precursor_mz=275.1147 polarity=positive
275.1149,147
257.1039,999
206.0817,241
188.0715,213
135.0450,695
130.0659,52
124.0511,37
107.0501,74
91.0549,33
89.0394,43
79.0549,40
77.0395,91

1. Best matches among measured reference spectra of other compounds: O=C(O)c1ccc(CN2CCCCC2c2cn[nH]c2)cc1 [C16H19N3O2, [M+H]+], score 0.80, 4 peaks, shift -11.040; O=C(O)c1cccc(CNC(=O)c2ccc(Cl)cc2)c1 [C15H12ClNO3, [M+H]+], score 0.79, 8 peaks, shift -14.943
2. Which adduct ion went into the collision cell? [M+H]+
3. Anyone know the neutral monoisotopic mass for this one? 274.1066
4. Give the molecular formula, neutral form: C13H14N4O3
5. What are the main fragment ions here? 257.1039 C13H13N4O2+; 206.0817 C11H12NO3+; 188.0715 C11H10NO2+; 135.0450 C8H7O2+; 77.0395 C6H5+
6. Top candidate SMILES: O=C(CCn1cncn1)NCc1cccc(C(=O)O)c1
7. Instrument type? Bruker timsTOF Pro 2
8. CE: 20/40/60 eV combined
9. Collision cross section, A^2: 154.5
